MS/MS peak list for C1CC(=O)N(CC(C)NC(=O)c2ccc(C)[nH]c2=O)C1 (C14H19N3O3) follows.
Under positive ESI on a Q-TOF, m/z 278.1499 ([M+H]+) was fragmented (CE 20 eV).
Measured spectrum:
peak_mz | Int. | assignment
---: | ---: | ---:
278.150 | 92 | C14H20N3O3+
260.140 | 4 | C14H18N3O2+
193.097 | 16 | C10H13N2O2+
169.097 | 2 | C8H13N2O2+
143.118 | 61 | C7H15N2O+
136.040 | 40 | C7H6NO2+
126.092 | 100 | C7H12NO+
125.108 | 14 | C7H13N2+
110.060 | 6 | C6H8NO+
CCS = 162.7
